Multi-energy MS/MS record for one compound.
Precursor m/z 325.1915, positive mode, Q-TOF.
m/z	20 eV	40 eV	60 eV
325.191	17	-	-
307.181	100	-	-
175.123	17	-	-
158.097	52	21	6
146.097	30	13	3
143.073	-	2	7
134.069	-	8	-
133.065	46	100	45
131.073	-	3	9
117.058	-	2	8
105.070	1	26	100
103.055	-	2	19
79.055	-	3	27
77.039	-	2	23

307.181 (C20H23N2O+) is most intense at low collision energy but is overtaken by 105.070 (C8H9+) at high collision energy.
adduct	[M+H]+
fragments	307.181 C20H23N2O+; 175.123 C11H15N2+; 158.097 C11H12N+; 146.097 C10H12N+; 133.065 C9H9O+; 105.070 C8H9+; 103.055 C8H7+; 79.055 C6H7+
formula	C20H24N2O2
smiles	Cc1ccc(C(=O)N2CCC(O)(Cc3ccccn3)CC2)cc1C
